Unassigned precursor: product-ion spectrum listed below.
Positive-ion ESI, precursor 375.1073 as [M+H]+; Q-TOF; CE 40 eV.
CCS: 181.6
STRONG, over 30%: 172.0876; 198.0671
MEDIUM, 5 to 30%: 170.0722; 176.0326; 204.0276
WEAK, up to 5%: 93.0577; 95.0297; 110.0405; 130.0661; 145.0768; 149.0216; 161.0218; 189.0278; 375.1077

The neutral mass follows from [M+H]+ as 375.1073 - 1.0073 = 374.1000 Da.
Formula: C18H13F3N4O2, +2.6 ppm, RDBE 13 (one of 146 candidates at 10 ppm).
The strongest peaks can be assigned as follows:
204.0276 C8H5F3NO2+, loss of C10H9N3
176.0326 C7H5F3NO+, loss of C11H9N3O
161.0218 C7H4F3O+, loss of C11H10N4O
What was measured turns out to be c1(OC(F)(F)F)cccc(NC(=O)c2ccc(Nc3ncccn3)cc2)c1, i.e. C18H13F3N4O2.
